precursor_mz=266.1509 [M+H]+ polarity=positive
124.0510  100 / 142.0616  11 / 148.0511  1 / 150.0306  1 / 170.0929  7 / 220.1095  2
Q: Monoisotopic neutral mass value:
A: 265.1426
Q: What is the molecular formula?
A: C13H19N3O3
Q: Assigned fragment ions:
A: 170.0929 C7H12N3O2+; 142.0616 C5H8N3O2+; 124.0510 C5H6N3O+
Q: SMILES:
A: CCOC(=O)c1cn(C)nc1NC(=O)CC1CCC1
Q: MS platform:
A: Bruker timsTOF Pro 2
Q: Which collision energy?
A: 40 eV
